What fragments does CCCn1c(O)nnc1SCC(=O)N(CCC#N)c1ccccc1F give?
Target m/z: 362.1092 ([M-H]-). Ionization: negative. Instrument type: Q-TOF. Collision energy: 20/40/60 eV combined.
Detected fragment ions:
110.041 | 4 C6H5FN-
118.030 | 6 C7H4NO-
157.032 | 100
165.047 | 8
289.077 | 13 C13H13N4O2S-
309.083 | 42 C13H14FN4O2S-
362.110 | 18 C16H17FN5O2S-
CCS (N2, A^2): 178.2
